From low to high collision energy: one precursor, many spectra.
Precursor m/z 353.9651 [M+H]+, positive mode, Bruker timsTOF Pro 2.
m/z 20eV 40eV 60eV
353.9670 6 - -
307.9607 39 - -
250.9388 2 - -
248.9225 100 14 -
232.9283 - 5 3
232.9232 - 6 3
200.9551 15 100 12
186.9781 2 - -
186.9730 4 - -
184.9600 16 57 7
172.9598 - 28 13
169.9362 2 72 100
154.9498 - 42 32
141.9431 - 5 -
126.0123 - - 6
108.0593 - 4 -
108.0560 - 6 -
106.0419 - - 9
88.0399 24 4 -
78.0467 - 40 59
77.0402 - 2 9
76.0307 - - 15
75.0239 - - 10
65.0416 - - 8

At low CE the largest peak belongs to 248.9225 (C7H6BrO3S+); by high CE, 169.9362 (C6H3BrO+) is largest.
{"fragments": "307.9607 C9H11BrNO4S+; 248.9225 C7H6BrO3S+; 184.9600 C7H6BrO+; 172.9598 C6H6BrO+; 169.9362 C6H3BrO+; 154.9498 C6H4Br+; 88.0399 C3H6NO2+; 78.0467 C6H6+", "formula": "C10H12BrNO6S", "smiles": "COc1ccc(S(=O)(=O)NCC(O)C(=O)O)c(Br)c1", "name": "(2S)-3-(2-bromo-4-methoxybenzenesulfonamido)-2-hydroxypropanoic acid"}
